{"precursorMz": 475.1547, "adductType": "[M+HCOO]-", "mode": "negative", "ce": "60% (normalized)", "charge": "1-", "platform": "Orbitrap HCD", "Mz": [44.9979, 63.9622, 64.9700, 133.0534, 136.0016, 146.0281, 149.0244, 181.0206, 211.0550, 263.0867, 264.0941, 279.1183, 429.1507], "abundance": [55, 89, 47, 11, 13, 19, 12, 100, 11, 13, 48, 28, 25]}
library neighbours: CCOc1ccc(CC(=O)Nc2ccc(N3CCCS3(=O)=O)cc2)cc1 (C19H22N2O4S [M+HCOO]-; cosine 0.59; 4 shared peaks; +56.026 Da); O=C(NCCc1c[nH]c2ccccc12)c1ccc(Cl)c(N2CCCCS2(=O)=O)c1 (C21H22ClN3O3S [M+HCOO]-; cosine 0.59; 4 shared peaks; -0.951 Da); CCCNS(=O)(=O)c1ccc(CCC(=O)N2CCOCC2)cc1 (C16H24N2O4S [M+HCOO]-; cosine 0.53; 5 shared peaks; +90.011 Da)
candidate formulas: C22H26N2O5S (+0.6 ppm), C15H29ClF5N2O2P (-2.4 ppm), C18H33F2O3PS2 (-2.7 ppm), C24H27ClO5 (+4.2 ppm), C15H23FN8O4S (+4.2 ppm); 100 CHNOPSFCl formulas within 5 ppm
formula: C22H26N2O5S
precursor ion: C23H27N2O7S-
fragments: 429.1507 C22H25N2O5S-, 181.0206 C8H7NO2S-, 149.0244 C8H5O3-, 146.0281 C5H8NO2S-, 133.0534 C8H7NO-, 64.9700 HO2S-, 63.9622 O2S-
rdbe: 11
smiles: COc1ccc(C(=O)N2CCc3cc(S(=O)(=O)NC4CCCC4)ccc32)c(OC)c1
